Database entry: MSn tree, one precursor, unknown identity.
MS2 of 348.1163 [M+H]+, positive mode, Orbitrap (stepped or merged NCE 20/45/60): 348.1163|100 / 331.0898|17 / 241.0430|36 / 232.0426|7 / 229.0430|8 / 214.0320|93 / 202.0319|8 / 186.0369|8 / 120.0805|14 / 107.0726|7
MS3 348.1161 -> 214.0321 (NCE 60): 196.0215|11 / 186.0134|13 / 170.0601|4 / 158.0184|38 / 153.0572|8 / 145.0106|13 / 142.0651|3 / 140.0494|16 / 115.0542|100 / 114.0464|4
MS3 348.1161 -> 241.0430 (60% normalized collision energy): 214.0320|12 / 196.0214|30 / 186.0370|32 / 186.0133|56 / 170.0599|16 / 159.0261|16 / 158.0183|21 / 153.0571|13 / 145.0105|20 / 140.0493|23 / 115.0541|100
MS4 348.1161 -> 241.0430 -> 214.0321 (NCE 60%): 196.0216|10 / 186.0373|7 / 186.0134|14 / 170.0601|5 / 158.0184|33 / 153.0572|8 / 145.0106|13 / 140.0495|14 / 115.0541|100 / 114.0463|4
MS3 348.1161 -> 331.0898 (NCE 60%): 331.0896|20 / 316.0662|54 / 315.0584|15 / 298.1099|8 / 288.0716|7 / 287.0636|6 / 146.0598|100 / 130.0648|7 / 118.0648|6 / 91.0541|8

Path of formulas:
C20H18N3OS+ -(C7H9N)-> C13H9N2OS+ -(CHN)-> C12H8NOS+
C20H18N3OS+ -(H3N)-> C20H15N2OS+
Question: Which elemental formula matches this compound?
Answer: C20H17N3OS
Question: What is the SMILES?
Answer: Cc1cccc(NCc2nc3scc(-c4ccccc4)c3c(=O)[nH]2)c1
